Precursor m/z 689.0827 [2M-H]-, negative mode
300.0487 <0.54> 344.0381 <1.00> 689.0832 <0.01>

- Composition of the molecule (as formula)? C12H15N3O5S2
- Major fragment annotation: 344.0381 C12H14N3O5S2-
- Which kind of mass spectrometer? Bruker timsTOF Pro 2
- CE: 20 eV
- Collision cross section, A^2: 233.7
